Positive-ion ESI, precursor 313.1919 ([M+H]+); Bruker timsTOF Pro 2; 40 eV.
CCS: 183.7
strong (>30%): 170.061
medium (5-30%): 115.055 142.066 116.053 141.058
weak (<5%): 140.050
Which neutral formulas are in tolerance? C11H26ClFN6O (+1.8 ppm), C19H24N2O2 (+2.7 ppm), C18H29ClO2 (-3.2 ppm), C14H24F4N2O (+6.9 ppm), C12H29FN4S2 (+9.1 ppm); 25 CHNOPSFCl formulas within 10 ppm
Predicted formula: C19H24N2O2
Identify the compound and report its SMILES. CC(C)C1(CO)CCN(C(=O)c2ccc(C3(C#N)CC3)cc2)C1
